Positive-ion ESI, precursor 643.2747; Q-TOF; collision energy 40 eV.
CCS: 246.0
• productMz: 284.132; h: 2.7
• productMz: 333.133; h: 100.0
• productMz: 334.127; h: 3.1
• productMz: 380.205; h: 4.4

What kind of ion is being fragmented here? [2M+Na]+. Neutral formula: C17H18N4O2. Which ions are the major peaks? 333.133 C17H18N4NaO2+. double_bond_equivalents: 11. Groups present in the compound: amide; alcohol; benzene ring; pyridine; pyrazole. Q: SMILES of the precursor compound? Cc1cc(C(=O)NC(CO)c2ccccc2)c2cnn(C)c2n1. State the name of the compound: N-(2-hydroxy-1-phenylethyl)-1,6-dimethyl-1H-pyrazolo[3,4-b]pyridine-4-carboxamide.
